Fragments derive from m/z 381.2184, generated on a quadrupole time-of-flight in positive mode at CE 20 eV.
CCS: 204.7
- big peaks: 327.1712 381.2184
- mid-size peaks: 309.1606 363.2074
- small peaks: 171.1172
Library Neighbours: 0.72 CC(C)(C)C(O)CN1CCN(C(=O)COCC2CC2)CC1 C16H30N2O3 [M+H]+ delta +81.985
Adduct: [M+H]+
Formula: C23H28N2O3
Precursor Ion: C23H29N2O3+
Fragments: 363.2074 C23H27N2O2+; 327.1712 C19H23N2O3+; 309.1606 C19H21N2O2+; 171.1172 C13H15+
Neutral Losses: H2O (water) to 363.2074
Smiles: C(=O)(c1ccnc(OC2CCC2)c1)N1CCC(O)(Cc2ccc(C)cc2)CC1
